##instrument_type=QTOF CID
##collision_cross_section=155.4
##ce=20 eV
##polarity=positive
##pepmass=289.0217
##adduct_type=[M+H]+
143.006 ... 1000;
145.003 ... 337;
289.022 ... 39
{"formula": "C11H10ClFN2O2S", "rdbe": "7", "smiles": "CS(=O)(=O)c1nccn1Cc1ccc(F)cc1Cl"}
